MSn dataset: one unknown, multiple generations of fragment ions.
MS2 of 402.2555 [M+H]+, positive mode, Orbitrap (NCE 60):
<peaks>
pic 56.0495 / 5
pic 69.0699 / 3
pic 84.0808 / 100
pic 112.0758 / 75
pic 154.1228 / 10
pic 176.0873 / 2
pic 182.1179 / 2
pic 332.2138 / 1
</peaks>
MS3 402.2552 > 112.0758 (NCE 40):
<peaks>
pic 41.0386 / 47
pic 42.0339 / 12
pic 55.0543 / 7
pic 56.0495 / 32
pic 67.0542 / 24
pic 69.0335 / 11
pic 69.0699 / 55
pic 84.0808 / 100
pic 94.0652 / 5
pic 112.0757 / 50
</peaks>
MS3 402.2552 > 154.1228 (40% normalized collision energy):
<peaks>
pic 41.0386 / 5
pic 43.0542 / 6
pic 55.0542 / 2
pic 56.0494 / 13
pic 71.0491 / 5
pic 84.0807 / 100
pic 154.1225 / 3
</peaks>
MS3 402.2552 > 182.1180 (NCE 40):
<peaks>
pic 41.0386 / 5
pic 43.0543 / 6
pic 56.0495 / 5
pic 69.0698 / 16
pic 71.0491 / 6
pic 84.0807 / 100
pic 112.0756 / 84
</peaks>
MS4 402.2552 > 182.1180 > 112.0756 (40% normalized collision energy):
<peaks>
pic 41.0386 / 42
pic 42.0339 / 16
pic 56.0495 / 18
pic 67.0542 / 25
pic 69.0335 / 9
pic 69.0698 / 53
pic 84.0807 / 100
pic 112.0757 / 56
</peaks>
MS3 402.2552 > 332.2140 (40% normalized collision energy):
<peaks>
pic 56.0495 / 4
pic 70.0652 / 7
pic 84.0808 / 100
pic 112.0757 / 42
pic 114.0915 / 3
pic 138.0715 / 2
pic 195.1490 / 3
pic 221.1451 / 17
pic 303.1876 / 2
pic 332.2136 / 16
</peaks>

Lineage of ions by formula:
C23H33FN3O2+ -(C17H23FN2O)-> C6H10NO+
C23H33FN3O2+ -(C14H17FN2O)-> C9H16NO+
C23H33FN3O2+ -(C13H17FN2)-> C10H16NO2+ -(C4H6O)-> C6H10NO+
C23H33FN3O2+ -(C4H6O)-> C19H27FN3O+
What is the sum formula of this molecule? C23H32FN3O2. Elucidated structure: CCCC(=O)N1CCCC(C(=O)N2CCC(N3CCc4cc(F)ccc43)CC2)C1.
